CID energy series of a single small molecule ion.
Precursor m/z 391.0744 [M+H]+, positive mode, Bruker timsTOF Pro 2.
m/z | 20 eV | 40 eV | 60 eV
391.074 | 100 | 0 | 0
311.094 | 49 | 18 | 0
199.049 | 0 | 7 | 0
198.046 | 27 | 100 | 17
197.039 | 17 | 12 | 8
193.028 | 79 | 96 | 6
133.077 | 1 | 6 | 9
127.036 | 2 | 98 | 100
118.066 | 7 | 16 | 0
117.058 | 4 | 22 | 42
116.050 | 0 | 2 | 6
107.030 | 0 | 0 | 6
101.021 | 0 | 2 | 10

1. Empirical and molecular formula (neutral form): C16H14F4N2O3S
2. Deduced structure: NS(=O)(=O)c1ccc2c(c1)N(Cc1c(F)cccc1OC(F)(F)F)CC2
3. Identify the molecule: 1-{[2-fluoro-6-(trifluoromethoxy)phenyl]methyl}-2,3-dihydro-1H-indole-6-sulfonamide
